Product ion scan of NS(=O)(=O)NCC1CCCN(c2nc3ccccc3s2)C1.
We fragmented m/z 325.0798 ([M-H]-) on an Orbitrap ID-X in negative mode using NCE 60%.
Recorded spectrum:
94.9915 100 H3N2O2S-
183.0114 79
77.9650 55 NO2S-
79.9806 48 H2NO2S-
78.9728 45 HNO2S-
148.0094 37 C7H4N2S-
61.9701 36 NOS-
149.0172 24 C7H5N2S-
63.9619 20 O2S-
246.1058 11 C13H16N3S-
217.0797 10
184.0191 7
82.0657 5 C5H8N-
138.9643 5
124.0218 3
